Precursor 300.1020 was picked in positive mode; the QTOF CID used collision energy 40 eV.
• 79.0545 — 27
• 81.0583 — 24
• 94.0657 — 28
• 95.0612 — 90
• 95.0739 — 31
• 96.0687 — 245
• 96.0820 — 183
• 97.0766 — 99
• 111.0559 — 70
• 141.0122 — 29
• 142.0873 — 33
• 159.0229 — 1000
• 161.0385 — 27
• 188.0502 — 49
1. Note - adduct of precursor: [M+H]+
2. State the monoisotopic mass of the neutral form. 299.0940
3. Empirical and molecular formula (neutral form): C12H17N3O4S
4. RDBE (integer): 6
5. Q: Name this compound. 2-[(3,5-dimethyl-1H-pyrazol-4-yl)sulfonyl]-2-azaspiro[3.3]heptane-1-carboxylic acid
6. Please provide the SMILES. Cc1n[nH]c(C)c1S(=O)(=O)N1CC2(CCC2)C1C(=O)O
